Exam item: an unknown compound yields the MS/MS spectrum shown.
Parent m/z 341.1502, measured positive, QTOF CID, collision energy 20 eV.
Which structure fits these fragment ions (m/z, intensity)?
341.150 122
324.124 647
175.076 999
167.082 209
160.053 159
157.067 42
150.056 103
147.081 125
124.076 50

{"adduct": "[M+H]+", "formula": "C19H20N2O4", "rdbe": "11", "smiles": "COc1ccc(C2CC2C(=O)Nc2cc(C(N)=O)ccc2OC)cc1"}
